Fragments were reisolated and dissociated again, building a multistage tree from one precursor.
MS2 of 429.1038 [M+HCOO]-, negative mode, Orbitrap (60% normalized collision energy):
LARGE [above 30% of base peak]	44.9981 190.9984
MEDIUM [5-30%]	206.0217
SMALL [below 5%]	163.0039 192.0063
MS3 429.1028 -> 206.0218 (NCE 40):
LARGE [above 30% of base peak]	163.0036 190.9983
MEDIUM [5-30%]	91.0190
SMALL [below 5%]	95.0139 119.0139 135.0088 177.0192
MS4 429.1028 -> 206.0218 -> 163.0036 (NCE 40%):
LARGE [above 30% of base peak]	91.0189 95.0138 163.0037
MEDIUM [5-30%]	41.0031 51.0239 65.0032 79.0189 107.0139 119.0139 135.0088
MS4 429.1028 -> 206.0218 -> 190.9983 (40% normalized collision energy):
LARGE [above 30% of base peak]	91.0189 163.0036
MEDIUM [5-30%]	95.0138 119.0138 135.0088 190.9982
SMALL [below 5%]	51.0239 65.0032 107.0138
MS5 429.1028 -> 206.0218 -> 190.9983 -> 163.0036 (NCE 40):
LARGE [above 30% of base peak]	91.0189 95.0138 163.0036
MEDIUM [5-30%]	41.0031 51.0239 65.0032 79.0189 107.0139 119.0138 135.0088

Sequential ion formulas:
C18H21O12- -(C8H15O7)-> C10H6O5- -(C2H3O)-> C8H3O4-
C18H21O12- -(C8H15O7)-> C10H6O5- -(CH3)-> C9H3O5- -(CO)-> C8H3O4-
MolecularFormula: C17H20O10
Structure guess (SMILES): COc1cc2ccc(=O)oc2c(OC2OC(CO)C(O)C(O)C2O)c1OC
Exam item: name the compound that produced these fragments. 6,7-dimethoxy-8-[(2S,3R,4S,5S,6R)-3,4,5-trihydroxy-6-(hydroxymethyl)oxan-2-yl]oxychromen-2-one
Family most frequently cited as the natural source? Chenopodiaceae
